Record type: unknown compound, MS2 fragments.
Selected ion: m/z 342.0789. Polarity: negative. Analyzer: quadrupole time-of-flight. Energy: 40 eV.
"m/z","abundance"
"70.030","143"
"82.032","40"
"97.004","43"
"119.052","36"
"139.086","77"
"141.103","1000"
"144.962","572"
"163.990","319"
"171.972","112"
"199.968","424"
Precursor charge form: [M-H]-
What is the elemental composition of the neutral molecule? C15H19Cl2N3O2
Annotated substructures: lactam, urea, benzene ring, piperazine, aryl chloride
What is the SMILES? CC(C)N1CCN(C(=O)NCc2ccc(Cl)c(Cl)c2)CC1=O
